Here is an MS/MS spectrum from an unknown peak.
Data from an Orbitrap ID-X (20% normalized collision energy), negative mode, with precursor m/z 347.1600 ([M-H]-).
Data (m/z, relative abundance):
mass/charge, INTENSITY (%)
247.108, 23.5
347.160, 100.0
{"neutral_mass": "348.1685", "precursor_ion": "C18H23N2O5-", "fragments": "247.108 C13H15N2O3-", "formula": "C18H24N2O5", "smiles": "COC(=O)C1CC(NC(=O)c2ccccc2)CN1C(=O)OC(C)(C)C"}
